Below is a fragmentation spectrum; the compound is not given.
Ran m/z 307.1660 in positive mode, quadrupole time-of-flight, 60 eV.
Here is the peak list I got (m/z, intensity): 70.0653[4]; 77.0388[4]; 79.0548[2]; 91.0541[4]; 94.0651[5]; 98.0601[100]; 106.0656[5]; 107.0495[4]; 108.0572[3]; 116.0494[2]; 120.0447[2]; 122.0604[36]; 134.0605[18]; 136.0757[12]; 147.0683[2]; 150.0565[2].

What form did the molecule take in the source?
[M+H]+
Molecular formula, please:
C16H22N2O4
Which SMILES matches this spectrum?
CCOCC(=O)Nc1ccc(OC2CCN(C)C2=O)cc1C
